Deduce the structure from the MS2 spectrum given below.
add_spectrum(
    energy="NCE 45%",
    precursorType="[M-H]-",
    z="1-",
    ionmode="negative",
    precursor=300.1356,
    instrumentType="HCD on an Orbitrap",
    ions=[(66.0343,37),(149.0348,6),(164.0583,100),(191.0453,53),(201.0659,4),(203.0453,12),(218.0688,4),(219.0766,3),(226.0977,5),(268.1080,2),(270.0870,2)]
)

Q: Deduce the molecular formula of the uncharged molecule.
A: C16H19N3O3
Q: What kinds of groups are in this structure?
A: amide, methoxy, benzene ring
Q: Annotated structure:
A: COc1ccc(NC(C)=O)cc1NC(=O)CCn1cccc1
